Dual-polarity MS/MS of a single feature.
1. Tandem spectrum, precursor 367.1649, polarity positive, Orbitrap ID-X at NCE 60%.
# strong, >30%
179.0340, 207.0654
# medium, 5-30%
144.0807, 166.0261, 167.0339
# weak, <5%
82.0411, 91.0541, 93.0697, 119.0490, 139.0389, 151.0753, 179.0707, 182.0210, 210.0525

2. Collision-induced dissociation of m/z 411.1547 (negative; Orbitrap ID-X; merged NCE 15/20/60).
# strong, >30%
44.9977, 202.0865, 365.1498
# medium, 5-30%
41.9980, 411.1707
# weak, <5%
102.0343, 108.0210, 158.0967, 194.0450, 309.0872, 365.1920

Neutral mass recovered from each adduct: 366.1576 from 367.1649 as [M+H]+, 366.1565 from 411.1547 as [M+HCOO]-.
Formula	C21H22N2O4
Fragments	from the [M+H]+ precursor, 207.0654 C11H11O4+, 179.0340 C9H7O4+, 167.0339 C8H7O4+, 166.0261 C8H6O4+, 144.0807 C10H10N+
Class	Organoheterocyclic compounds / Indoles and derivatives
Smiles	c1[nH]c2ccccc2c1CCNC(=O)c1cc2c(cc1OC)OCCCO2
